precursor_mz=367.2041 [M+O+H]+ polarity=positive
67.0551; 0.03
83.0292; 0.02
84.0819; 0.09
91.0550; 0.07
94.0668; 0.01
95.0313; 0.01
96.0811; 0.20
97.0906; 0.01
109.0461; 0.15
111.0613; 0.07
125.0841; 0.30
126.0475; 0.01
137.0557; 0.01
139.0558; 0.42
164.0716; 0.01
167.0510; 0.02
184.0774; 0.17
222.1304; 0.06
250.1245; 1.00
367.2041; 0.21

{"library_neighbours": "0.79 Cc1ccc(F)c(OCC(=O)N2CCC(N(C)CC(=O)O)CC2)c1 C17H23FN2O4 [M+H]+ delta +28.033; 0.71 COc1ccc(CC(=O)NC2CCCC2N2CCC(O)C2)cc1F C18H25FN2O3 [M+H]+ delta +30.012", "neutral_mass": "350.2006", "candidate_formulas": "C16H28F2N2O4 (+0.6 ppm), C19H27FN2O3 (+3.8 ppm), C16H32Cl2N4 (+4.3 ppm), C14H28ClFN6O (+6.3 ppm); 35 CHNOPSFCl formulas within 10 ppm", "formula": "C19H27FN2O3", "fragments": "250.1245 C14H17FNO2+; 139.0558 C8H8FO+; 125.0841 C7H11NO+", "groups": "amide; methoxy; tertiary amine; benzene ring; pyrrolidine; aryl fluoride", "smiles": "C1(OC)CCN(C2CCCC2NC(=O)COc2cc(C)ccc2F)C1", "instrument": "Bruker timsTOF Pro 2", "collision_energy": "20/40/60 eV combined", "ccs": "190.4"}
